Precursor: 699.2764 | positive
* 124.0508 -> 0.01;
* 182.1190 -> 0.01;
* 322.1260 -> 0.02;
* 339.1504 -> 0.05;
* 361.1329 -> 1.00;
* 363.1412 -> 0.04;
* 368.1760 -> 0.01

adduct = [2M+Na]+
formula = C20H19FN2O2
instrument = Bruker timsTOF Pro 2
collision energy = 40 eV
ccs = 262.3
